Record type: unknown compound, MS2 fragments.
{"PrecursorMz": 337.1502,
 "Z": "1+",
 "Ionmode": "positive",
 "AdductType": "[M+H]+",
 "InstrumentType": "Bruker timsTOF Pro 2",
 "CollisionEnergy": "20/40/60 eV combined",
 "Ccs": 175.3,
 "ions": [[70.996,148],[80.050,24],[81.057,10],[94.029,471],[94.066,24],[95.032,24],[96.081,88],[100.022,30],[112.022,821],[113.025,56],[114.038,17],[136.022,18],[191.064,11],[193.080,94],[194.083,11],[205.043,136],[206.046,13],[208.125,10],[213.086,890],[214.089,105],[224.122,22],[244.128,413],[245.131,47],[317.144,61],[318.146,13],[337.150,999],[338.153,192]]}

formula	C16H21FN4OS
smiles	Cc1nc(CN2CC(F)CC2CN(C)C(=O)c2cc[nH]c2)cs1
